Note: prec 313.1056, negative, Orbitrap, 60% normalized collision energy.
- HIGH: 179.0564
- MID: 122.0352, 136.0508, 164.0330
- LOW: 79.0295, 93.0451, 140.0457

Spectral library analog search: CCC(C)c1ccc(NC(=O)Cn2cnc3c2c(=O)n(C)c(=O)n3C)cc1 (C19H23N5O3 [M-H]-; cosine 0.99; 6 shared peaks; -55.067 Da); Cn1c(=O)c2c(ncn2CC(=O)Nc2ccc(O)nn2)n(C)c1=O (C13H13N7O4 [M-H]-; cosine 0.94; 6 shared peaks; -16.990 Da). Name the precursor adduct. [M-H]-. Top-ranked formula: C14H14N6O3. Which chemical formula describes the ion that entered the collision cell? C14H13N6O3-. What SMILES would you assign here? Cn1c(=O)c2c(ncn2CC(=O)Nc2ccncc2)n(C)c1=O.
